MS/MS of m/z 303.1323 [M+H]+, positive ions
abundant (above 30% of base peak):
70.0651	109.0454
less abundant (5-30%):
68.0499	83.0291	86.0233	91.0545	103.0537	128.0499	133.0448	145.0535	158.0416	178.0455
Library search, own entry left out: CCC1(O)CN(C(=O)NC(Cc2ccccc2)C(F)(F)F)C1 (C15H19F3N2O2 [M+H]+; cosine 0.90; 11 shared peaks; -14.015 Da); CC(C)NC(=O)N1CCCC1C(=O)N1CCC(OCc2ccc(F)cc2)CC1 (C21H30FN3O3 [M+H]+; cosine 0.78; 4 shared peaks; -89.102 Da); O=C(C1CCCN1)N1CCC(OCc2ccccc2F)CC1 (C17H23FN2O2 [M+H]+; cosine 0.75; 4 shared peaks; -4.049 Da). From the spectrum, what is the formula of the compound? C14H17F3N2O2. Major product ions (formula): 178.0455 C10H6F2N+, 133.0448 C9H6F+, 128.0499 C9H6N+, 103.0537 C8H7+, 91.0545 C7H7+, 86.0233 C3H4NO2+, 70.0651 C4H8N+, 68.0499 C4H6N+. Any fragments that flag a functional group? 91.0545 = benzyl/tropylium, 70.0651 = pyrrolinium (proline/pyrrolidine immonium). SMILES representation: O=C(NC(Cc1ccccc1)C(F)(F)F)N1CCC(O)C1. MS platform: Bruker timsTOF Pro 2. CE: 60 eV. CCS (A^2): 159.8.
